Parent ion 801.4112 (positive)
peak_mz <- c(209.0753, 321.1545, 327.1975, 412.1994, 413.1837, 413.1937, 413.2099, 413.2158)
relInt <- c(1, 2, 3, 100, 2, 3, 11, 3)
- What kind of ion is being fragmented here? [2M+Na]+
- Anyone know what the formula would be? C24H27N3O2
- MS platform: Bruker timsTOF Pro 2
- Collision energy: 60 eV
- CCS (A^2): 281.3
